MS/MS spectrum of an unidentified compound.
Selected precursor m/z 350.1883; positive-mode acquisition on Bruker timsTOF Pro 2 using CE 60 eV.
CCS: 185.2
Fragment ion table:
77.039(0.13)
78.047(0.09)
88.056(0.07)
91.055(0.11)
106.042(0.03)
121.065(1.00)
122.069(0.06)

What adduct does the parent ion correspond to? [M+H]+. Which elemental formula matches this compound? C18H24FN3O3. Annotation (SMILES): COc1ccc(CN(C(=O)CN2CC(F)CC2C(N)=O)C2CC2)cc1.
